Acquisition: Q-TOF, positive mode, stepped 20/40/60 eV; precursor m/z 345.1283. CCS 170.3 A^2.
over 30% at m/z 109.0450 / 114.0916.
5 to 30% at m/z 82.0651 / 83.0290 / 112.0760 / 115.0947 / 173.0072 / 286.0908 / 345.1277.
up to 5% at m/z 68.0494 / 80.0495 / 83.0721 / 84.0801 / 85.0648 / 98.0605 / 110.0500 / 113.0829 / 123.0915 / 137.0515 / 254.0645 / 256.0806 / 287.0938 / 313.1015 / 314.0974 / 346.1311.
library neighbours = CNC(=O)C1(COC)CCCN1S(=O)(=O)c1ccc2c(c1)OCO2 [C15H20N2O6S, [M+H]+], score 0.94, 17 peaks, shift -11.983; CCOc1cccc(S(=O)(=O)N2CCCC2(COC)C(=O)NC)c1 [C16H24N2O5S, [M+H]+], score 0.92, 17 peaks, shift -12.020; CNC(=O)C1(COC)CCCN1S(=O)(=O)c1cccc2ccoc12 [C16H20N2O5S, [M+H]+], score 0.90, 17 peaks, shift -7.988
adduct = [M+H]+
neutral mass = 344.1206
candidate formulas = C14H19F2N4O2P (-1.0 ppm), C15H21FN2O4S (+1.2 ppm), C13H23F3N2OS2 (+1.8 ppm); 78 CHNOPSFCl formulas within 10 ppm
formula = C15H21FN2O4S
diagnostic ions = 109.0450 = fluorobenzyl
groups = amide, methoxy, sulfonamide, benzene ring, pyrrolidine, aryl fluoride
smiles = CNC(=O)C1(COC)CCCN1S(=O)(=O)c1ccc(F)cc1C
